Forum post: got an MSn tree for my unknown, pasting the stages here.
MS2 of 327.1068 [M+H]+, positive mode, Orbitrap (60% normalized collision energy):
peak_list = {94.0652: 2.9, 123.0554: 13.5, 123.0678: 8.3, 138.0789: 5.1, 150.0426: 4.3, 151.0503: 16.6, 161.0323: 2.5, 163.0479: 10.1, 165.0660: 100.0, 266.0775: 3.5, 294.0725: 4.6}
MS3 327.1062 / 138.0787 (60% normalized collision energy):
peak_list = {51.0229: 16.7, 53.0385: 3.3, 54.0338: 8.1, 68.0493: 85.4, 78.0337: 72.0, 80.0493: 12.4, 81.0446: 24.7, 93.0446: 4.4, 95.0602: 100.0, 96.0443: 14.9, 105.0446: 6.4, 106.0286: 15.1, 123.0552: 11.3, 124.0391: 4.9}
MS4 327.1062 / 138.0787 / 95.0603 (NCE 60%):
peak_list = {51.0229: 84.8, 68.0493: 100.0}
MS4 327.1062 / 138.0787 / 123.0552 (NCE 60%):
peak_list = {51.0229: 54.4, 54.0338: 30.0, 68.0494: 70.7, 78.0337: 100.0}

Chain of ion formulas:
C14H14F3N4O2+, minus C7H4F3N2O gives C7H10N2O+, minus C2H3O gives C5H7N2+
C14H14F3N4O2+, minus C7H4F3N2O gives C7H10N2O+, minus CH3 gives C6H7N2O+
formula: C14H13F3N4O2
smiles: C(F)(F)(F)c1cc(C(=O)NCc2ccnc(OC)c2)nc(C)n1
